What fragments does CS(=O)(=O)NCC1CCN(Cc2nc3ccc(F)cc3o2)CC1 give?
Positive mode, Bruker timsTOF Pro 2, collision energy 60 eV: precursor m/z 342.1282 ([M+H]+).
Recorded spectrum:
82.0659: 100 / 110.0971: 51 / 84.0817: 48 / 98.0970: 39 / 96.0814: 38 / 205.1014: 22 / 94.0657: 15 / 108.0814: 14
